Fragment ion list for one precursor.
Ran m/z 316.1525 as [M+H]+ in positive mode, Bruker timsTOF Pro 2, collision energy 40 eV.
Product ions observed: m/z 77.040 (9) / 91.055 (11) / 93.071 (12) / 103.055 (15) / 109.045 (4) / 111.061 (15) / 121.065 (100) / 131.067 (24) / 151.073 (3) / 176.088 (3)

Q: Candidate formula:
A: C16H20F3NO2
Q: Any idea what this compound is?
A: N-[2-(4-hydroxyphenyl)ethyl]-2-(trifluoromethyl)cyclohexane-1-carboxamide
Q: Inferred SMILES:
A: C(=O)(NCCc1ccc(O)cc1)C1CCCCC1C(F)(F)F
